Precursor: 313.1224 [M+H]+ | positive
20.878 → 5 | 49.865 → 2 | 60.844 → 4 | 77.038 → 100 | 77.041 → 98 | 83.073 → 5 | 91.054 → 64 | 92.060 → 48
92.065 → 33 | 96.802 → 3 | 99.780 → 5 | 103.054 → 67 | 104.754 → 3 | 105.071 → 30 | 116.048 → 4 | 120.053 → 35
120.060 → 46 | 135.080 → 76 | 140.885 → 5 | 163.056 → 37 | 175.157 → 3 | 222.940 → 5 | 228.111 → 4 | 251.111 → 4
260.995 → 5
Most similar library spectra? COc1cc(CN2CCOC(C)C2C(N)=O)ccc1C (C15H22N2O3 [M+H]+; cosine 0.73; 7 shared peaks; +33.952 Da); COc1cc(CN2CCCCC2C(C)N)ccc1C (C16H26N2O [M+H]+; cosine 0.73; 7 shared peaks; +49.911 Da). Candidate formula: C14H20N2O4S. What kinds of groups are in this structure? sulfone, methoxy, urea, benzene ring. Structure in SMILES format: COc1cc(C)cc(CNC(=O)N2CCS(=O)(=O)CC2)c1. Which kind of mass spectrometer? Bruker timsTOF Pro 2. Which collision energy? 60 eV. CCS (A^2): 245.0.
